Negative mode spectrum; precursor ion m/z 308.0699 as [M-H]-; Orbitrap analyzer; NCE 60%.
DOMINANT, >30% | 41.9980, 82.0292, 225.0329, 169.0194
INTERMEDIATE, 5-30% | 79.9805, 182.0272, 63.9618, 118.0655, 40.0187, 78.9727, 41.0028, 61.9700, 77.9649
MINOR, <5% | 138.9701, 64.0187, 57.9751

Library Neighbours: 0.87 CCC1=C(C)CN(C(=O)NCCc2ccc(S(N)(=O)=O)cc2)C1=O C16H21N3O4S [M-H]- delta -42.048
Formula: C13H15N3O4S
Diagnostic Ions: 41.9980 = cyanate
Rdbe: 8
Smiles: Cc1cc(C(=O)NCCc2ccc(S(N)(=O)=O)cc2)no1
